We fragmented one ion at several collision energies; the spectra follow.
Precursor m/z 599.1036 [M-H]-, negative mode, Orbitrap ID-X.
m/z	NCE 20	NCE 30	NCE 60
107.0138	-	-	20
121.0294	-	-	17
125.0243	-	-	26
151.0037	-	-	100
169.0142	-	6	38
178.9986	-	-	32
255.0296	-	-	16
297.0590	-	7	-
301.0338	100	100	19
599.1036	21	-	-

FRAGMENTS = 255.0296 C14H7O5-; 178.9986 C8H3O5-; 169.0142 C7H5O5-; 151.0037 C7H3O4-; 125.0243 C6H5O3-; 121.0294 C7H5O2-; 107.0138 C6H3O2-
FORMULA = C28H24O15
SMILES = Oc1cc(C(=O)OC2C(O)C(C)OC(Oc3c(-c4ccc(O)c(O)c4)oc4cc(O)cc(O)c4c3=O)C2O)cc(O)c1O
NAME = 3''-Galloylquercitrin
